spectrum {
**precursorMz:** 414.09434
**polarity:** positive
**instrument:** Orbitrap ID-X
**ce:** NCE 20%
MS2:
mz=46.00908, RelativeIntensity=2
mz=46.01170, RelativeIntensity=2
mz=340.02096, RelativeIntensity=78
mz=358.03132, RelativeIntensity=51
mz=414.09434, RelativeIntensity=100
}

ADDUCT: [M+H]+
FORMULA: C20H19N3O3S2
PRECURSOR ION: C20H20N3O3S2+
FRAGMENTS: 358.03132 C16H12N3O3S2+, 340.02096 C16H10N3O2S2+
GROUPS: sulfone; phenol; aniline nitrogen; benzene ring; pyridine; thiazole
SMILES: CC(C)(C)S(=O)(=O)c1cc2c(Nc3ccc4scnc4c3)ccnc2cc1O
NAME: 4-(benzo[d]thiazol-5-ylamino)-6-(tert-butylsulfonyl)quinolin-7-ol
